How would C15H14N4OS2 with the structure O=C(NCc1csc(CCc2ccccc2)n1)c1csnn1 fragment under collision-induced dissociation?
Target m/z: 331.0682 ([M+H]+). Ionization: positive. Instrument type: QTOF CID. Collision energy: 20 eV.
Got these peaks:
m_z = np.array([331.069, 303.062, 274.036, 261.055, 260.057, 246.041, 217.080, 212.007, 202.069, 200.053, 128.984])
intensity = np.array([380, 999, 29, 24, 58, 31, 94, 24, 536, 33, 38])
assignment = ["C15H15N4OS2+", "", "", "", "", "", "C12H13N2S+", "", "C12H12NS+", "C12H10NS+", ""]
